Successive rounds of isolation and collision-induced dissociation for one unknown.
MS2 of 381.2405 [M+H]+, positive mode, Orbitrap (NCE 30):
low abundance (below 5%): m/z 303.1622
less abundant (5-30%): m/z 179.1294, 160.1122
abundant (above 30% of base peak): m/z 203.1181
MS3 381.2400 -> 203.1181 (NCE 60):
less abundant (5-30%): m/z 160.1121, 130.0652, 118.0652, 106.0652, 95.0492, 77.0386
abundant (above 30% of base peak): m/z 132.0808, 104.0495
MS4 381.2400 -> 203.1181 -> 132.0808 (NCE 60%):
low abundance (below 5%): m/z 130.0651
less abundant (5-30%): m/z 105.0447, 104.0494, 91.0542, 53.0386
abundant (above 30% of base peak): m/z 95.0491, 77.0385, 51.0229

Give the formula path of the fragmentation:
C21H29N6O+ -(C9H14N4)-> C12H15N2O+ -(C3H5NO)-> C9H10N+
FORMULA	C21H28N6O
SMILES	Cc1nccc(N2CCN(C(=O)NC3CCCN(c4ccccc4)C3)CC2)n1
